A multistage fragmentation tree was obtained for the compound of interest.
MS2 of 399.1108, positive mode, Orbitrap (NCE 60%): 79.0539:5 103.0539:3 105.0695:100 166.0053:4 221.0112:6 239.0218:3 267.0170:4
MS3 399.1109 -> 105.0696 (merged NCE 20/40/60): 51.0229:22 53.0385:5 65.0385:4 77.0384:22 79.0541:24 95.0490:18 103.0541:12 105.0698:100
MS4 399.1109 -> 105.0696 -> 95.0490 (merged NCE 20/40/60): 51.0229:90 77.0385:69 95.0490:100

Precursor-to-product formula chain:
C21H20ClN2O4+ -(C13H11ClN2O4)-> C8H9+
- Which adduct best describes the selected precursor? [M+H]+
- Elemental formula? C21H19ClN2O4
- Structure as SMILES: CCOC(=O)c1nn(-c2ccccc2Cl)c(=O)cc1OCc1ccc(C)cc1
